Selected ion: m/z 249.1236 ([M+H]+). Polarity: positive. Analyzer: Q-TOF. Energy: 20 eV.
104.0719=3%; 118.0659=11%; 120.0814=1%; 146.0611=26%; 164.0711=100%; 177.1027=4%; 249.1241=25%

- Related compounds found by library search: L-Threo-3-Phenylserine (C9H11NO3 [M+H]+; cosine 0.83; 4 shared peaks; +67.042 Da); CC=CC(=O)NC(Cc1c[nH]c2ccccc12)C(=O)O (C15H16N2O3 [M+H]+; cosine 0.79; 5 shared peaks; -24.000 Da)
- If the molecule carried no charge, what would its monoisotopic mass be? 248.1161
- Formulas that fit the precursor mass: C13H16N2O3 (+0.9 ppm), C11H18F2N2S (+1.8 ppm), C12H21ClO3 (-6.4 ppm), C11H13FN6 (-9.1 ppm); 10 CHNOPSFCl formulas within 10 ppm
- Best-fit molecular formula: C13H16N2O3
- Can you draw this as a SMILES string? CC(C(=O)O)N(C)C(=O)C1CC1c1cccnc1
